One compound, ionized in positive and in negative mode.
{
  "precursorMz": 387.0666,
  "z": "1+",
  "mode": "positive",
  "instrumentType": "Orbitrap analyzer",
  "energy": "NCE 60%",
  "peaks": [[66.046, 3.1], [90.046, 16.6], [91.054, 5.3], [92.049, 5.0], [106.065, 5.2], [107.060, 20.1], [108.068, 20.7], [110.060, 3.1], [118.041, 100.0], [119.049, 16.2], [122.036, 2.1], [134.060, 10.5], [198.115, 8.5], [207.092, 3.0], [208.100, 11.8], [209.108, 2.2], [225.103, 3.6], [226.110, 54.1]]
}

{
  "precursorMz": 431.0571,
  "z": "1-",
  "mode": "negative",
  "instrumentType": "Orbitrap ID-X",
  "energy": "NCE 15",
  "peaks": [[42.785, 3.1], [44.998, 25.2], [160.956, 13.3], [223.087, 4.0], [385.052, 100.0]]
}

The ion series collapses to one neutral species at 386.0593 from 387.0666 as [M+H]+; 386.0589 from 431.0571 as [M+HCOO]-.
FORMULA: C20H16Cl2N2O2
FRAGMENTS: from the [M+H]+ precursor, 226.110 C14H14N2O+; 119.049 C8H7O+; 108.068 C6H8N2+; 107.060 C6H7N2+; 90.046 C7H6+
SMILES: O=C(NCc1ccccn1)c1ccc(COc2cc(Cl)ccc2Cl)cc1
